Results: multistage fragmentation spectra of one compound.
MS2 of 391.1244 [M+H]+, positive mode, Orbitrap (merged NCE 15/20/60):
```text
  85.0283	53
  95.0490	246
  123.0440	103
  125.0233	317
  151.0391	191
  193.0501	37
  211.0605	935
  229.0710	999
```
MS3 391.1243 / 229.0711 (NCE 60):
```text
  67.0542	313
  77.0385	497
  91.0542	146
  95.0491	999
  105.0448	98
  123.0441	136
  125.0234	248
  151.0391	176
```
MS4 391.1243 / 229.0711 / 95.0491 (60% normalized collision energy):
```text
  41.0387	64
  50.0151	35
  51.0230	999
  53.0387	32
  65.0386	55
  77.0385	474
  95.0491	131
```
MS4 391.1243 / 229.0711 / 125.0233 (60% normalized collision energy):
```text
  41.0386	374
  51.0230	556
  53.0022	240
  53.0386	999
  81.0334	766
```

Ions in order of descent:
C16H23O11+, minus C6H10O5 gives C10H13O6+, minus C4H6O5 gives C6H7O+
C16H23O11+, minus C6H10O5 gives C10H13O6+, minus C4H8O3 gives C6H5O3+
FORMULA	C16H22O11
CLASS	Organic oxygen compounds > Organooxygen compounds
SMILES	C1(C(=O)O)=COC(OC2OC(CO)C(O)C(O)C2O)C2C(C)OC(=O)CC12
